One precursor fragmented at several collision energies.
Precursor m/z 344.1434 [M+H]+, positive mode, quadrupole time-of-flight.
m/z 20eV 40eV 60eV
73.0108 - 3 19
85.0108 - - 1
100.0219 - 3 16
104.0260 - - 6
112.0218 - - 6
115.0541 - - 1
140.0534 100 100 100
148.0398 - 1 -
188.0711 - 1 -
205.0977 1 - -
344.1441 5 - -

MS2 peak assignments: 140.0534 C7H10NS+; 100.0219 C4H6NS+
MolecularFormula: C18H21N3O2S
Q: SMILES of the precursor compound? Cc1cnc(C(C)(C)NC(=O)c2ccc(C(=O)NC3CC3)cc2)s1
